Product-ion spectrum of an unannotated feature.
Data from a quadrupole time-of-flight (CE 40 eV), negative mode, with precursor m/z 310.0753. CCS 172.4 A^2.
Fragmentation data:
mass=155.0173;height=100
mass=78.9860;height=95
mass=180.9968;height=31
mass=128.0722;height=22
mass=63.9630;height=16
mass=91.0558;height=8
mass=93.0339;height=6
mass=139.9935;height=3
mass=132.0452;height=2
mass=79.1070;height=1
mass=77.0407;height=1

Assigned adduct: [M-H]-. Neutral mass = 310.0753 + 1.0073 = 311.0826 Da.
Against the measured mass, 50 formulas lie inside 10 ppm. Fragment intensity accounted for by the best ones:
C12H19F2NO2S2 +0.2 ppm, 99%
C14H17NO5S -0.5 ppm, 99%
C8H18N5O4PS +2.8 ppm, 99%
C13H15FN3O3P -3.0 ppm, 94%
C12H16F3NO3S +7.3 ppm, 99%
Candidate C14H17NO5S preferred (-0.5 ppm, RDBE 7); candidates such as C12H19F2NO2S2 achieve the same coverage only with more heteroatom kinds.
Fragment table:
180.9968 C8H5O3S-, loss of C6H11NO2
155.0173 C7H7O2S-, loss of C7H9NO3
139.9935 C6H4O2S-, loss of C8H12NO3
128.0722 C6H10NO2-, loss of C8H6O3S
93.0339 C6H5O-, loss of C8H11NO4S
78.9860 CH3O2S-, loss of C13H13NO3
63.9630 O2S-, loss of C14H16NO3
Hence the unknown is CC1(C(=O)O)CCN(C(=O)c2ccccc2S(C)(=O)=O)C1, corresponding to C14H17NO5S.
